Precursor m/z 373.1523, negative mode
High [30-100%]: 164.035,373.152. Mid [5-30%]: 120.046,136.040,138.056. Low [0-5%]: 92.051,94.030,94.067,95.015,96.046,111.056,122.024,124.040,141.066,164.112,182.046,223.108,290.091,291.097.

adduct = [M-H]-
candidate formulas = C18H22N4O5 (+1.5 ppm), C12H27ClN4O7 (+7.3 ppm), C23H28Cl2 (+7.4 ppm), C11H22F4N8S (-7.6 ppm), C12H20F2N10S (+9.2 ppm); 94 CHNOPSFCl formulas within 10 ppm
formula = C18H22N4O5
fragments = 164.035 C8H6NO3-, 138.056 C7H8NO2-, 136.040 C7H6NO2-, 124.040 C6H6NO2-, 120.046 C7H6NO-, 96.046 C5H6NO-, 92.051 C6H6N-
groups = amide; pyridine; morpholine
smiles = Cc1cc(O)cc(=O)n1CC(=O)N1CCOC(C)C1c1nc(C2CC2)no1
instrument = Bruker timsTOF Pro 2
collision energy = stepped 20/40/60 eV
ccs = 185.9
